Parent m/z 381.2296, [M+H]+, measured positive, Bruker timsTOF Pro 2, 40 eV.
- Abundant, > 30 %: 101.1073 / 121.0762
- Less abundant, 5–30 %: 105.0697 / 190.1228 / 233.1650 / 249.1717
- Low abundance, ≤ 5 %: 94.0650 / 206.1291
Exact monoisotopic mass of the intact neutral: 380.2212. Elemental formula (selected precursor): C22H29N4O2+. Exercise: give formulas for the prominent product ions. 249.1717 C13H21N4O+, 233.1650 C14H21N2O+, 190.1228 C12H16NO+, 121.0762 C7H9N2+, 101.1073 C5H13N2+. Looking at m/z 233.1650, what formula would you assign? C14H21N2O+. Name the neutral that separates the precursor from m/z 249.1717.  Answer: C9H8O. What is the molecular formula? C22H28N4O2. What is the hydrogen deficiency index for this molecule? 11. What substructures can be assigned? amide, benzene ring, pyrazole. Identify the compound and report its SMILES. C1CCN(C(=O)C2CCCc3[nH]ncc32)CCN1C(=O)CCc1ccccc1.
